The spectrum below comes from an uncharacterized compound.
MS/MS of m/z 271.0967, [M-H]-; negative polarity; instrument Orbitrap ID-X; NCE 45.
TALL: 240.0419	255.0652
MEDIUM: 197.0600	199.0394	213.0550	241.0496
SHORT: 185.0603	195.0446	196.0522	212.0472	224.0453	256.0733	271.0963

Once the [M-H]- adduct is accounted for, M = 271.0967 + 1.0073 = 272.1040 Da.
My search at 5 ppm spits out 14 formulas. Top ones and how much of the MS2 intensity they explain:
C14H18F2OS -2.4 ppm, 92%
C16H16O4 -3.2 ppm, 99%
C7H18FN4O4P -3.7 ppm, 99%
C8H18ClFN4O3 -4.3 ppm, 97%
Fragment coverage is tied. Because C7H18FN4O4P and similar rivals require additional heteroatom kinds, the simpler C16H16O4 is chosen (-3.2 ppm; RDBE 9).
Product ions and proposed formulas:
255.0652 C15H11O4-, loss of CH4
241.0496 C14H9O4-, loss of C2H6
240.0419 C14H8O4-, loss of C2H7
213.0550 C13H9O3-, loss of C3H6O
197.0600 C13H9O2-, loss of C3H6O2 (methyl acetate or propionic acid)
Proposed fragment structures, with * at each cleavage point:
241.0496 *Oc1cc(C=Cc2ccc(O)c(O)c2)cc(O*)c1
240.0419 *Oc1cc(C=Cc2ccc(O)c(O)c2)cc(O*)c1
Pathway, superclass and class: Shikimates and Phenylpropanoids; Stilbenoids; Monomeric stilbenes
Reported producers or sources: Sphaerophysa salsula
Final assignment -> 3'-Hydroxypterostilbene, C16H16O4, c1cc(O)c(O)cc1C=Cc1cc(OC)cc(OC)c1
